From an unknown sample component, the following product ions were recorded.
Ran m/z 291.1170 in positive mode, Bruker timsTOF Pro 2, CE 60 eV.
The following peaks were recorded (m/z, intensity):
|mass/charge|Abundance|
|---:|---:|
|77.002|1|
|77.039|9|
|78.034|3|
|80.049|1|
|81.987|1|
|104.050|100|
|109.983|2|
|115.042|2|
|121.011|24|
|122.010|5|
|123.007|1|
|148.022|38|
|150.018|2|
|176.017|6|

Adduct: [M+H]+. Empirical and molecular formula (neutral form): C15H18N2O2S. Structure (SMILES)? CC(NC(=O)c1sccc1-n1cccc1)C1CCCO1.
